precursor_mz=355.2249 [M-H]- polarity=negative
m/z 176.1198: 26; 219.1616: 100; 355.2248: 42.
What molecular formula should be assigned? C19H28N6O
Which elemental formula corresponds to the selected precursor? C19H27N6O-
Which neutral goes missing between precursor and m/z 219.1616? C7H8N2O
Annotated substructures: amide, pyrrolidine, pyrazole
Can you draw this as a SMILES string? Cc1c(CC(=O)N2CC(c3nc(C(C)C)n[nH]3)C(C3CC3)C2)cnn1C
Instrument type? Bruker timsTOF Pro 2
CE: stepped 20/40/60 eV
Collision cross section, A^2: 200.9
